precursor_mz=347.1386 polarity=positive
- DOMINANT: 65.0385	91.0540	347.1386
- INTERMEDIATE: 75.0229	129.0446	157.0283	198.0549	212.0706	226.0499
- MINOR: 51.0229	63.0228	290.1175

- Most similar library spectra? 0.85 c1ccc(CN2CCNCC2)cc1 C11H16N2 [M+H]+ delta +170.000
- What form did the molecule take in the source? [M+H]+
- Deduce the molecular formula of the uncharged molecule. C21H18N2O3
- Formula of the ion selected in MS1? C21H19N2O3+
- Note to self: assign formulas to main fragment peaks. 226.0499 C13H8NO3+, 198.0549 C12H8NO2+, 91.0540 C7H7+, 75.0229 C6H3+
- Sum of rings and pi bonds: 14
- What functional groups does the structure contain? amide, benzene ring
- Deduced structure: CN(Cc1ccccc1)C(=O)c1cc2c(=O)oc3ccccc3c2n1C
- Name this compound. N-BENZYL-N,1-DIMETHYL-4-OXO-1H,4H-CHROMENO[4,3-B]PYRROLE-2-CARBOXAMIDE
- Which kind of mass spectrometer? Orbitrap ID-X, MSn scans merged into one pseudo-MS2
- CE: NCE 20/40/45/60 merged
